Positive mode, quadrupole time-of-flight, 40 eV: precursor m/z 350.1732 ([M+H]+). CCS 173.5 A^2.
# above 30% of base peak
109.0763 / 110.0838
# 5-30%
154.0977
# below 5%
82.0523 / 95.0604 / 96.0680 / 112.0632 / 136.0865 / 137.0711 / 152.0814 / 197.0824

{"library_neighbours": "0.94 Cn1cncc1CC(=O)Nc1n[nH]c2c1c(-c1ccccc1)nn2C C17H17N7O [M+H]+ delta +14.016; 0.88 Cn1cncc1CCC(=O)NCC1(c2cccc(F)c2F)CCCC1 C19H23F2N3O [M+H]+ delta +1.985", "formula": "C18H19N7O", "rdbe": "13", "smiles": "Cn1cncc1CCC(=O)Nc1n[nH]c2c1c(-c1ccccc1)nn2C"}
